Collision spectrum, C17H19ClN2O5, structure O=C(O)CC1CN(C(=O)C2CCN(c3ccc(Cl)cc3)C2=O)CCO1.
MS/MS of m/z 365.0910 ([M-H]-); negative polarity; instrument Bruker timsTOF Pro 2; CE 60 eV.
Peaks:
144.067; 100 | 166.042; 42 | 150.012; 27 | 194.040; 9 | 93.035; 9 | 194.035; 9 | 86.025; 8 | 136.040; 8 | 98.062; 7
CCS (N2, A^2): 193.1
